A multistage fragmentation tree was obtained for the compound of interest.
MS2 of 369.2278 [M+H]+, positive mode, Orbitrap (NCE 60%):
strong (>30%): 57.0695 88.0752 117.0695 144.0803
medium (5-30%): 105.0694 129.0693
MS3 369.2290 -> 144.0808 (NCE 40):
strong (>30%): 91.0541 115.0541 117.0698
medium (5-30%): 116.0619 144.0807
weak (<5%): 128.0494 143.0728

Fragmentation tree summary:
C21H29N4O2+ -(C11H19N3O2)-> C10H10N+
1. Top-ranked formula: C21H28N4O2
2. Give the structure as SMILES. Cc1ccc(C(CNc2oc(C(C)(C)C)nc2C#N)N2CCOCC2)cc1
3. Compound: 2-tert-butyl-5-{[2-(4-methylphenyl)-2-(morpholin-4-yl)ethyl]amino}-1,3-oxazole-4-carbonitrile
